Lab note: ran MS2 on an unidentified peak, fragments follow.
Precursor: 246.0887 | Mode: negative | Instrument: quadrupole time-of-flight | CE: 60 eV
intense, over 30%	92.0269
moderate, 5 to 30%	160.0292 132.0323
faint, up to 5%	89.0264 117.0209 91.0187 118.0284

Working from [M-H]-: M = 246.0887 + 1.0073 = 247.0960 Da.
How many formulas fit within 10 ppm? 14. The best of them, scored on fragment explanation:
C12H13N3O3 +1.2 ppm, 100%
C9H14FN3O4 -3.5 ppm, 87%
C10H18NO4P -5.5 ppm, 87%
C10H10FN7 -8.9 ppm, 89%
Most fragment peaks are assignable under C12H13N3O3, so it is kept (+1.2 ppm, RDBE 8).
Major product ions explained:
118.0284 C7H4NO-, loss of C5H8N2O2
117.0209 C7H3NO-, loss of C5H9N2O2
92.0269 C4H2N3-, loss of C8H10O3
91.0187 C6H3O-, loss of C6H9N3O2
Rough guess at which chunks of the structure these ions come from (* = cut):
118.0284 *NC(=O)c1cccc(*)c1
117.0209 *NC(=O)c1cccc(*)c1
91.0187 *Oc1cccc(*)c1
Structure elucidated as CCOc1cccc(C(=O)Nc2nonc2C)c1; its formula is C12H13N3O3.
